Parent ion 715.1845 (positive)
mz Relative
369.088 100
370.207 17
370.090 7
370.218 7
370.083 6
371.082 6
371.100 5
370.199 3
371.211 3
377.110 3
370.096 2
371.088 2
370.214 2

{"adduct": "[2M+Na]+", "formula": "C17H18N2O4S", "instrument": "Bruker timsTOF Pro 2", "collision_energy": "20 eV", "ccs": "259.4"}
